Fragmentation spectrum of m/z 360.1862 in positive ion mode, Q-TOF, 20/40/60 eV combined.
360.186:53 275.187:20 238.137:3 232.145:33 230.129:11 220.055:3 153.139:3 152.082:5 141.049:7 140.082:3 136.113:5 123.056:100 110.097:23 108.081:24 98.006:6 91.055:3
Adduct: [M+H]+
Formula: C18H25N5OS
Precursor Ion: C18H26N5OS+
Smiles: c1(CN(C)C2CC23CCN(C(=O)c2cc(CC)n[nH]2)CC3)nccs1
